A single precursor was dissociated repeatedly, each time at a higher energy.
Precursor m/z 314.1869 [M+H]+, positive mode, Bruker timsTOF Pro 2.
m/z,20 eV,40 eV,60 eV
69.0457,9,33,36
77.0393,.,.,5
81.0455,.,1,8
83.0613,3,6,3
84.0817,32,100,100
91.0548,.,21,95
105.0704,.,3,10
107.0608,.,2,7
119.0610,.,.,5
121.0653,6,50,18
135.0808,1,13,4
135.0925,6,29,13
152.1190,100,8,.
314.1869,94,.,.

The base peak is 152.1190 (C8H14N3+) when the collision energy is low and 84.0817 (C5H10N+) when it is high.
1. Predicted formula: C18H23N3O2
2. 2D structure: COc1ccccc1CCC(=O)N1CCCCC1c1ncc[nH]1
3. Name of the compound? 1-[2-(1H-imidazol-2-yl)piperidin-1-yl]-3-(2-methoxyphenyl)propan-1-one
